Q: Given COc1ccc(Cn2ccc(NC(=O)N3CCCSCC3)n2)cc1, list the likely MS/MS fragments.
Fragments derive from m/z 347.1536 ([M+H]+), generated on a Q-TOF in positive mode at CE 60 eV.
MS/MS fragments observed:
strong (>30%): 121.0654
medium (5-30%): 77.0399 78.0480 91.0552
weak (<5%): 106.0420
CCS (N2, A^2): 186.8
